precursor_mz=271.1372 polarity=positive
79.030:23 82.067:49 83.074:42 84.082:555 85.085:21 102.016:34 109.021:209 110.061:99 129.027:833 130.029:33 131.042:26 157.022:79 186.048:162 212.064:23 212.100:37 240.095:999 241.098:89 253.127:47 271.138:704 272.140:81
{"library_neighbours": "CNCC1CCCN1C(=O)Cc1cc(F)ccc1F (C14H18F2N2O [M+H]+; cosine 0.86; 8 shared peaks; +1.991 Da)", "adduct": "[M+H]+", "formula": "C12H16F2N4O", "neutral_losses": "H2O (water) to 253.127; CH5N (methylamine) to 240.095", "diagnostic_ions": "84.082 = tetrahydropyridinium (piperidine type)", "groups": "amide; secondary amine; piperidine; pyrimidine", "smiles": "CNC1CCCN(C(=O)c2cc(C(F)F)ncn2)C1", "name": "1-[6-(difluoromethyl)pyrimidine-4-carbonyl]-N-methylpiperidin-3-amine", "instrument": "Bruker timsTOF Pro 2", "collision_energy": "stepped 20/40/60 eV", "ccs": "162.2"}
